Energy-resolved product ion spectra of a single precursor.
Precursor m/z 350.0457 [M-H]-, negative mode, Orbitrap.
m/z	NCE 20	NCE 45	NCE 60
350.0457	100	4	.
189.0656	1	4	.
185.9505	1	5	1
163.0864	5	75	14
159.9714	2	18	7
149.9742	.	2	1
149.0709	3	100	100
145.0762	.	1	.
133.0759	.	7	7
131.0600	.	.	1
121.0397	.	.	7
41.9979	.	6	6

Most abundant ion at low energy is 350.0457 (C16H14Cl2N3O2-); at high energy it is 149.0709 (C8H9N2O-).
Q: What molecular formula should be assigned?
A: C16H15Cl2N3O2
Q: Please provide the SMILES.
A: c1(Cl)cc(NC(=O)Cn2cnc3c(c2=O)CCCC3)ccc1Cl
